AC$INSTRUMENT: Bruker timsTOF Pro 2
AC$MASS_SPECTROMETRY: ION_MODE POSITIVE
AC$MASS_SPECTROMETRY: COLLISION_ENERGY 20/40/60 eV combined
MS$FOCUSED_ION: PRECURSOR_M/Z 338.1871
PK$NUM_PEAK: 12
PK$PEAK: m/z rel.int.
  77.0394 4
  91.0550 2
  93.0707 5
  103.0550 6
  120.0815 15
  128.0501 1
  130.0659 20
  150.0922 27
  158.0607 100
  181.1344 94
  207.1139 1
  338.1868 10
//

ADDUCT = [M+H]+
NEUTRAL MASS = 337.1790
FORMULA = C20H23N3O2
PRECURSOR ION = C20H24N3O2+
FRAGMENTS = 181.1344 C10H17N2O+, 158.0607 C10H8NO+, 150.0922 C9H12NO+
SMILES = COc1c(C)cnc(CN(C)C(=O)c2c(C)[nH]c3ccccc23)c1C
